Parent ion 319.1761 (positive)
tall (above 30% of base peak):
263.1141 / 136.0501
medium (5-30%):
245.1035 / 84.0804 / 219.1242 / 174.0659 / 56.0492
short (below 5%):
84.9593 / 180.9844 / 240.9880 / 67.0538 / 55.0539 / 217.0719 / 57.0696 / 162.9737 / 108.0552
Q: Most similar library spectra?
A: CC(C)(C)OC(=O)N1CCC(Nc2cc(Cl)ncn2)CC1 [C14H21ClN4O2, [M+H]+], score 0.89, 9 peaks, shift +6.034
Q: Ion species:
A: [M+H]+
Q: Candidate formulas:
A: C16H30O2S2 (+0.3 ppm), C16H22N4O3 (-1.2 ppm), C8H24ClFN8O2 (-2.1 ppm), C10H23N8O2P (+2.1 ppm), C11H22F4N4O2 (+2.9 ppm); 15 CHNOPSFCl formulas within 5 ppm
Q: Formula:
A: C16H22N4O3
Q: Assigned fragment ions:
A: 263.1141 C12H15N4O3+, 245.1035 C12H13N4O2+, 136.0501 C6H6N3O+
Q: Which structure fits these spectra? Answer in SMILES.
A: CC(C)(C)OC(=O)N1CCC(n2c(=O)[nH]c3ncccc32)CC1
Q: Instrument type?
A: Orbitrap ID-X
Q: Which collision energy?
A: NCE 15/20/60 merged
